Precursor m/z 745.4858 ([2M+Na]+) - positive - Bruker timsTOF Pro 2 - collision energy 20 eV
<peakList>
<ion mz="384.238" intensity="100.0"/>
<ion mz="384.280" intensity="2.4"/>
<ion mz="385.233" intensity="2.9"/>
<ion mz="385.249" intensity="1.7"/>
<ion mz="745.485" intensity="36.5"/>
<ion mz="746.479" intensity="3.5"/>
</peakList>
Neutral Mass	361.2478
Formula	C19H31N5O2
